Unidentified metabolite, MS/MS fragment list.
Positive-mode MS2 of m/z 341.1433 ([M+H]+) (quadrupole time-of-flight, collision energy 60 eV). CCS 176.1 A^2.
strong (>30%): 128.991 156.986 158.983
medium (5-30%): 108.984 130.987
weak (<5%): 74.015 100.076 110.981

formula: C17H22ClFN2O2
smiles: c1(F)ccc(Cl)cc1C(=O)N1CCC(CN2CCOCC2)CC1
